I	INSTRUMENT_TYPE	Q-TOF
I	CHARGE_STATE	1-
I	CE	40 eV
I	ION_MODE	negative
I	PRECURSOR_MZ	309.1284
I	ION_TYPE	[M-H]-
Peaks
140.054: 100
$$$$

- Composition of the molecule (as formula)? C15H22N2O3S
- Ion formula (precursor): C15H21N2O3S-
- Main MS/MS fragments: 140.054 C7H10NS-
- Substructures: carboxylic acid; amide; thiazole
- Which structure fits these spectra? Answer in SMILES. CC(CN(C(=O)c1cnc(C(C)(C)C)s1)C1CC1)C(=O)O
